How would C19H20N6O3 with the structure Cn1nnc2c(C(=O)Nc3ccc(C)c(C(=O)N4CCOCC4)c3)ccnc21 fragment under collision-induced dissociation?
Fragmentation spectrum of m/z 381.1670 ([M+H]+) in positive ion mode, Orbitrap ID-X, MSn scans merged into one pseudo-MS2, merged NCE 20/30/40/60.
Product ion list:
#mass  Height
51.0230  0.09
70.0285  0.04
78.0338  0.47
79.0541  0.07
95.0491  0.06
107.0491  0.12
134.0587  0.16
142.0525  0.04
160.0618  0.03
179.0565  0.57
194.0713  0.06
209.0712  0.04
223.0743  0.07
240.0882  0.21
266.1038  0.13
294.0987  1.00
